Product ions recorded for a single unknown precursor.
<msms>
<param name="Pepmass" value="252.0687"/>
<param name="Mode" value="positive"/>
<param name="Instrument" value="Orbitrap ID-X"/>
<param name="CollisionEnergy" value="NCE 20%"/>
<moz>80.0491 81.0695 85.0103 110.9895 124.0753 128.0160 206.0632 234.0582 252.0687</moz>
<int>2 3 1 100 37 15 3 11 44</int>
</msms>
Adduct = [M+H]+
Neutral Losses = H2O (water) to 234.0582
Formula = C12H13NO3S
Rdbe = 7
Smiles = O=C(O)C1CC2CCC1N2C(=O)c1ccsc1
